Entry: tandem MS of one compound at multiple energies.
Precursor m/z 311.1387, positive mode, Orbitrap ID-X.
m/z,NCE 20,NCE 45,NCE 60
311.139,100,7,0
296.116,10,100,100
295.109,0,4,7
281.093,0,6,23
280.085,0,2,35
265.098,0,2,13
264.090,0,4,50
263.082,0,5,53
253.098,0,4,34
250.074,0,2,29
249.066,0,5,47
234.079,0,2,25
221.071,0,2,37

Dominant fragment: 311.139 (C18H19N2O3+) at low energy, 296.116 (C17H16N2O3+) at high energy.
adduct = [M+H]+
fragments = 296.116 C17H16N2O3+; 281.093 C16H13N2O3+; 280.085 C16H12N2O3+; 265.098 C16H13N2O2+; 264.090 C16H12N2O2+; 263.082 C16H11N2O2+; 253.098 C15H13N2O2+; 250.074 C15H10N2O2+
formula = C18H18N2O3
smiles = COc1ccc(-c2ccnc3c(OC)ccc(N)c23)cc1OC
